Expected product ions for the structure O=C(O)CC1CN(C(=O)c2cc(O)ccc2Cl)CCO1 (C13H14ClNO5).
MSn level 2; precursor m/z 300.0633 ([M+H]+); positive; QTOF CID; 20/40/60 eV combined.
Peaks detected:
{"data": [[72.984, 3], [99.000, 20], [126.995, 17], [154.990, 100], [240.043, 9], [282.053, 5], [300.064, 6]]}
CCS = 162.2
